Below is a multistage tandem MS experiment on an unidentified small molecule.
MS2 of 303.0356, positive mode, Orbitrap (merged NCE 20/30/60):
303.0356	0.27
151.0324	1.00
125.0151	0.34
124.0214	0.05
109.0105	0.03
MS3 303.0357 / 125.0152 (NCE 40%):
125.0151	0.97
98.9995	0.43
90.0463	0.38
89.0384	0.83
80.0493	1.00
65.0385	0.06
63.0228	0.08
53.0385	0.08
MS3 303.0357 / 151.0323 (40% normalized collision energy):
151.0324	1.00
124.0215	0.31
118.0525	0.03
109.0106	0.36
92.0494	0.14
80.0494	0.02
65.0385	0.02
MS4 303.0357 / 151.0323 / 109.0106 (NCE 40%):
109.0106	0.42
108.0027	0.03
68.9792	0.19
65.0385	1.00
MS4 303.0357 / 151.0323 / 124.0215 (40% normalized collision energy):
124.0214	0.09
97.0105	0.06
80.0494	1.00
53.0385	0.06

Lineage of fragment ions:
C15H12ClN2OS+, minus C8H6N2OS gives C7H6Cl+
C15H12ClN2OS+, minus C8H5ClO gives C7H7N2S+, minus CH2N2 gives C6H5S+
C15H12ClN2OS+, minus C8H5ClO gives C7H7N2S+, minus CHN gives C6H6NS+
Fragmented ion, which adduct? [M+H]+
From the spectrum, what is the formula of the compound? C15H11ClN2OS
Structure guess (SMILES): O=C(Cc1ccccc1Cl)Nc1nc2ccccc2s1
